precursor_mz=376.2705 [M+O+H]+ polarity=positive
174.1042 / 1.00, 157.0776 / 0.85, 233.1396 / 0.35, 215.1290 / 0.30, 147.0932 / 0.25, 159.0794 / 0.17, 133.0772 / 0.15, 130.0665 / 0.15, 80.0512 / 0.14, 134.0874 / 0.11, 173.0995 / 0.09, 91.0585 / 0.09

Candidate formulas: C20H33N5O (-0.6 ppm), C15H33F4N5 (+3.1 ppm), C17H37N5OS (-9.9 ppm); 9 CHNOPSFCl formulas within 10 ppm
Composition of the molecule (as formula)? C20H33N5O
Assigned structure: Cc1nc(C(=O)N(C)C2CC(C)(C)C2)nc(N2CCC(N(C)C)C2)c1C
Which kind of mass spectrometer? Bruker timsTOF Pro 2
Collision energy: 60 eV
Collision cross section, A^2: 196.3
